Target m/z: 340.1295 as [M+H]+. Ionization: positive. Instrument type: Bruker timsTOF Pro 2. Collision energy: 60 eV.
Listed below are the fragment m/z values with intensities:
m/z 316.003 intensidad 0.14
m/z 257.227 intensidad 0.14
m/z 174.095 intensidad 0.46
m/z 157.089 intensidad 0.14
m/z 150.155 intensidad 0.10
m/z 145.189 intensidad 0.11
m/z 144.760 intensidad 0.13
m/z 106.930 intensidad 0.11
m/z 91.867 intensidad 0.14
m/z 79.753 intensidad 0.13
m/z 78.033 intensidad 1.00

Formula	C18H17N3O4
Smiles	CC(NC(=O)c1ccc(C(=O)O)nc1)c1ccc2c(c1)CCC(=O)N2
Name	5-{[1-(2-oxo-1,2,3,4-tetrahydroquinolin-6-yl)ethyl]carbamoyl}pyridine-2-carboxylic acid
